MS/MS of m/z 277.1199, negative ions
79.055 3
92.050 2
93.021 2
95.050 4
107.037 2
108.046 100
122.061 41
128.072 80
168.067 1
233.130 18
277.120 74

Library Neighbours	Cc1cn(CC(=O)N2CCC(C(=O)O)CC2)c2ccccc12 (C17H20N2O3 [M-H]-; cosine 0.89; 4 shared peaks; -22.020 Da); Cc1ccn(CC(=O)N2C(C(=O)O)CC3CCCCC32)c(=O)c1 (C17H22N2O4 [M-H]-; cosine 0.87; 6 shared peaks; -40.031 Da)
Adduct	[M-H]-
Formula	C14H18N2O4
Smiles	Cc1ccn(CC(=O)NC(CC2CC2)C(=O)O)c(=O)c1
Name	3-cyclopropyl-2-[2-(4-methyl-2-oxo-1,2-dihydropyridin-1-yl)acetamido]propanoic acid
Instrument	Bruker timsTOF Pro 2
Collision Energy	20/40/60 eV combined
Ccs	171.7
